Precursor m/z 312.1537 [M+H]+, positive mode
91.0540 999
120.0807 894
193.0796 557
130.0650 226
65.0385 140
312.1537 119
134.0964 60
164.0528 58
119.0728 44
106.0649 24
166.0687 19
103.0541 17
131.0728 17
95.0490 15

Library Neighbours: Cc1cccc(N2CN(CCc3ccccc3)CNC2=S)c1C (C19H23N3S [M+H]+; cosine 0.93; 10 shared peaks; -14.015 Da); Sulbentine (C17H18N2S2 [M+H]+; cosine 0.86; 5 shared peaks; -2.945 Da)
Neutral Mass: 311.1456
Candidate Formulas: C14H24ClF2NO2 (+0.2 ppm), C13H24F2NO3P (+0.8 ppm), C18H21N3S (+2.6 ppm), C17H23ClFNO (+3.9 ppm), C16H23FNO2P (+4.4 ppm); 13 CHNOPSFCl formulas within 5 ppm
Formula: C18H21N3S
Fragments: 193.0796 C10H13N2S+, 120.0807 C8H10N+, 91.0540 C7H7+
Groups: tertiary amine; aniline nitrogen; benzene ring
Smiles: CCc1ccccc1N1CN(Cc2ccccc2)CNC1=S
Instrument: Orbitrap ID-X, MSn scans merged into one pseudo-MS2
Collision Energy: stepped or merged NCE 15/20/40/60
